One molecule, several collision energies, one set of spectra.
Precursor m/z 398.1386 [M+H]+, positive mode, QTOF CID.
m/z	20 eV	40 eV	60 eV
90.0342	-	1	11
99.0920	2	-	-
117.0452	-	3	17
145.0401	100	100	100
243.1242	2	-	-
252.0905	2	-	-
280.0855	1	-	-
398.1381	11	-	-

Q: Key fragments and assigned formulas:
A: 145.0401 C8H5N2O+, 117.0452 C7H5N2+, 90.0342 C6H4N+
Q: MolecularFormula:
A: C20H20ClN5O2
Q: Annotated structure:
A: O=C(CN1CCN(C(=O)c2cnn3ccccc23)CC1)Nc1ccccc1Cl
